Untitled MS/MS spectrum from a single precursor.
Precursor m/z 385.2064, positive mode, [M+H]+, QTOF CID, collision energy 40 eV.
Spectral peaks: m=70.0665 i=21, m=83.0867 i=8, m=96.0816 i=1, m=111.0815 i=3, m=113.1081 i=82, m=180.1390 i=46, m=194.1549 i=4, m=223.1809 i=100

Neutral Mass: 384.1984
Precursor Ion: C21H29N4OS+
Fragments: 223.1809 C13H23N2O+; 180.1390 C11H18NO+; 113.1081 C6H13N2+; 83.0867 C6H11+; 70.0665 C4H8N+
Formula: C21H28N4OS
Rdbe: 10
Groups: amide, tertiary amine, benzene ring, piperidine
Smiles: c1(-c2nnc(CN3CCC(NC(=O)CC4CCCC4)CC3)s2)ccccc1
